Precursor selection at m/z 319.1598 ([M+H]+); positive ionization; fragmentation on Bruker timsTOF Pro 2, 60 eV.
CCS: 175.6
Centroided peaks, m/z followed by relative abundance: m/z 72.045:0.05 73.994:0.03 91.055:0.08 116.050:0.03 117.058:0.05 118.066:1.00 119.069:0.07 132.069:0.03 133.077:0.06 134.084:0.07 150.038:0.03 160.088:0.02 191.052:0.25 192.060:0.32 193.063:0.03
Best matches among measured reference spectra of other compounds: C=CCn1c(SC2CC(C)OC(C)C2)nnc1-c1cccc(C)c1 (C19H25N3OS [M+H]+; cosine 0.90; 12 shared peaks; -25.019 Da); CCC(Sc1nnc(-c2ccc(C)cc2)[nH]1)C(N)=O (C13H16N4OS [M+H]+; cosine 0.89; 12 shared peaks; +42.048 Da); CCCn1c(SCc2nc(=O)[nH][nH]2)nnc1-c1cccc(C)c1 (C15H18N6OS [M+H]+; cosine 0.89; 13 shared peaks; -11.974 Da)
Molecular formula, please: C16H22N4OS
What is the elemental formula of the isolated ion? C16H23N4OS+
m/z 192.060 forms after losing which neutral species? C7H13NO
Give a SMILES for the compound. c1cc(C)ccc1-c1nnc(SC(C(=O)N(C)C)C(C)C)[nH]1
